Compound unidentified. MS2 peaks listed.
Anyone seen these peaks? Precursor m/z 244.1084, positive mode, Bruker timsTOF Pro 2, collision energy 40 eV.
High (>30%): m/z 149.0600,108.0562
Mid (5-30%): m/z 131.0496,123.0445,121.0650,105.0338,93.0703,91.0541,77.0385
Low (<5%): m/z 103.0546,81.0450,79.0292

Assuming [M+H]+, what neutral mass results? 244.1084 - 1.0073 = 243.1011 Da.
13 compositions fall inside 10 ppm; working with C13H13N3O2 (+1.4 ppm; RDBE 9).
Top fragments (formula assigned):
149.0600 C9H9O2+, loss of C4H5N3
123.0445 C7H7O2+, loss of C6H7N3
121.0650 C8H9O+, loss of C5H5N3O
108.0562 C5H6N3+, loss of C8H8O2
77.0385 C6H5+, loss of C7H9N3O2; phenyl
Parts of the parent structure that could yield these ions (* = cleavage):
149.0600 *Cc1ccc2c(c1)OCCO2
108.0562 *CNc1ncccn1
We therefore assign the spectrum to c1cnc(NCc2ccc3c(c2)OCCO3)nc1, a compound of formula C13H13N3O2.
